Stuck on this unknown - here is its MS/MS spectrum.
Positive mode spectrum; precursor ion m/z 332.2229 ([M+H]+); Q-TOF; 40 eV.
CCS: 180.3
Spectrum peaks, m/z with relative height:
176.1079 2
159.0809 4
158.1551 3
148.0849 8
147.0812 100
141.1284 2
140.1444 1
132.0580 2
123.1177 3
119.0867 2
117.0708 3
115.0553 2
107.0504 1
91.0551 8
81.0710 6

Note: [M+H]+ assumed; M = 332.2229 - 1.0073 = 331.2156 Da.
12 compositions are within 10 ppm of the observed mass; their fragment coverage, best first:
C20H29NO3 +2.7 ppm, 95%
C14H30N5O2P +5.8 ppm, 27%
C13H26FN7O2 +7.3 ppm, 24%
Given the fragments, C20H29NO3 is the most plausible formula (+2.7 ppm; RDBE 7).
Peak-by-peak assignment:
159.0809 C11H11O+, loss of C9H19NO2
147.0812 C10H11O+, loss of C10H19NO2
123.1177 C9H15+, loss of C11H15NO3
91.0551 C7H7+, loss of C13H23NO3; benzyl/tropylium
81.0710 C6H9+, loss of C14H21NO3
The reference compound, c12cc(OC)ccc1CCC2C(=O)NCC1CCCOC1C(C)C, has the formula C20H29NO3.
